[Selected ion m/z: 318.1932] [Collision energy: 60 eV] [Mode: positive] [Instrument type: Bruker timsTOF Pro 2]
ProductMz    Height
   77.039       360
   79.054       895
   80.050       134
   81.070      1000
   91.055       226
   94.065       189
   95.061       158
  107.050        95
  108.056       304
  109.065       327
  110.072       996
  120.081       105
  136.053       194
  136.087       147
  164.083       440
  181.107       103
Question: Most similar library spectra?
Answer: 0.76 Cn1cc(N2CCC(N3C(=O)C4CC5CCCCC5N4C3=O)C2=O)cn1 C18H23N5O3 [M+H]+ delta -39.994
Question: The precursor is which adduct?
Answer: [M+H]+
Question: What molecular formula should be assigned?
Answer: C16H23N5O2
Question: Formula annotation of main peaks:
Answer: 164.083 C8H10N3O+, 110.072 C5H8N3+, 81.070 C6H9+, 79.054 C6H7+, 77.039 C6H5+
Question: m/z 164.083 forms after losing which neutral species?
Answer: C8H14N2O
Question: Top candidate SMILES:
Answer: C1(=O)C(NC(=O)C2CC23CCNCC3)CCN1c1cnn(C)c1
